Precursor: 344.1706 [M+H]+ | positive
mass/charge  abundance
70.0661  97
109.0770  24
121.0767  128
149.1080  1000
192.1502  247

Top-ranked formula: C15H20F3N5O
Enter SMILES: CCn1cc(C2CCN(Cc3nc(CC(F)(F)F)no3)CC2)cn1
Which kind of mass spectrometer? Bruker timsTOF Pro 2
Energy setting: 40 eV
Collision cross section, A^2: 184.1
